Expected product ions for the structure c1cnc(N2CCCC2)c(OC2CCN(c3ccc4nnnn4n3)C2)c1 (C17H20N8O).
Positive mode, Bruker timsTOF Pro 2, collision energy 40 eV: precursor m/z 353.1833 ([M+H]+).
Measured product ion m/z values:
strong: 106.066 [C7H8N+] 123.056 [C6H7N2O+] 132.069 [C8H8N2+] 133.076 [C8H9N2+] 163.088 [C9H11N2O+] 165.103 [C9H13N2O+]
medium: 117.058 [C8H7N+] 161.081
